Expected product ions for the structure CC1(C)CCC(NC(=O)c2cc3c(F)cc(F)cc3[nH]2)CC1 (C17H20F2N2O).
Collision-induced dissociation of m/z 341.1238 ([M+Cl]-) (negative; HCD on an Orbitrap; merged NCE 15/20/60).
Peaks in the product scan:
Peak m/z	norm. int.
305.1458	100
152.0313	73
341.1221	9
132.0250	2
